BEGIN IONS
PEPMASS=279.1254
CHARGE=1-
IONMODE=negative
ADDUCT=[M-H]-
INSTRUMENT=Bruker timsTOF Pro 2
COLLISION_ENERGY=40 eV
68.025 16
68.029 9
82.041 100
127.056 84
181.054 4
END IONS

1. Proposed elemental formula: C16H16N4O
2. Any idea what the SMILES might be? CC(NC(=O)Cn1cncn1)c1ccc2ccccc2c1
3. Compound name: N-[1-(naphthalen-2-yl)ethyl]-2-(1H-1,2,4-triazol-1-yl)acetamide
